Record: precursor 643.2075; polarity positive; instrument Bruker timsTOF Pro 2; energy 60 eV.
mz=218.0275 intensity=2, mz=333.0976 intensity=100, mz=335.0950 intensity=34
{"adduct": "[2M+Na]+", "formula": "C15H19ClN2O3", "fragments": "333.0976 C15H19ClN2NaO3+"}
